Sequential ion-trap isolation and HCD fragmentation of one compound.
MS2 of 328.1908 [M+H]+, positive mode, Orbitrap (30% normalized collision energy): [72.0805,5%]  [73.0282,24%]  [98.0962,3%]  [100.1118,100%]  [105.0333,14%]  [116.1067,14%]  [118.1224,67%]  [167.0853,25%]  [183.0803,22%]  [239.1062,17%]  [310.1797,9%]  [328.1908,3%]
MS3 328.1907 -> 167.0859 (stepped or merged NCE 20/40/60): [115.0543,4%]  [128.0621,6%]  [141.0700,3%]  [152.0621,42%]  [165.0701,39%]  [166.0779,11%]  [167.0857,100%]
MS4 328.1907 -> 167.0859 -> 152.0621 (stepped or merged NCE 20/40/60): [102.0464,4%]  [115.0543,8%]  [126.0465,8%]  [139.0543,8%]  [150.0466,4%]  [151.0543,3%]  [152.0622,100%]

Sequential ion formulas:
C20H26NO3+ -(C7H15NO3)-> C13H11+ -(CH3)-> C12H8+
Molecular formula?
C20H25NO3
Which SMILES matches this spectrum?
CCN(CC)CCOC(=O)C(O)(c1ccccc1)c1ccccc1
Compound:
Benactyzine
